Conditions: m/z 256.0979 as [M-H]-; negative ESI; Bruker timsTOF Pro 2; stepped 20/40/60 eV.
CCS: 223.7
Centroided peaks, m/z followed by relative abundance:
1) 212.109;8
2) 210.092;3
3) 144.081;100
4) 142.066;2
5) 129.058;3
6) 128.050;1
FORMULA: C15H15NO3
GROUPS: carboxylic acid, amide, benzene ring
SMILES: O=C(O)C1(C(=O)N2CC3(CC3)c3ccccc32)CC1
